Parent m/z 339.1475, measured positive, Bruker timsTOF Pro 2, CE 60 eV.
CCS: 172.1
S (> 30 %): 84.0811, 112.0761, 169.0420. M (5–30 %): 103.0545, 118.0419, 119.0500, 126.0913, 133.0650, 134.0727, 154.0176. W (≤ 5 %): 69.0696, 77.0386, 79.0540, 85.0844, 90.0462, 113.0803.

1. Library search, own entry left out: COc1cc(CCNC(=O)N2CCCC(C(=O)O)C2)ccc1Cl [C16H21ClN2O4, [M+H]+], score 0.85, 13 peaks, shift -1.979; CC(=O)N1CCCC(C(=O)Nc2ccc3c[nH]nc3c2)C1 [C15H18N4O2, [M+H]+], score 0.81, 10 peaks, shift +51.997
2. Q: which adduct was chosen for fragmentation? [M+H]+
3. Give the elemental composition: C17H23ClN2O3
4. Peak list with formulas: 169.0420 C9H10ClO+; 154.0176 C8H7ClO+; 133.0650 C9H9O+; 126.0913 C7H12NO+; 119.0500 C8H7O+; 112.0761 C6H10NO+; 103.0545 C8H7+; 84.0811 C5H10N+
5. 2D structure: CC(=O)N1CCCC(C(=O)NCCc2ccc(OC)cc2Cl)C1
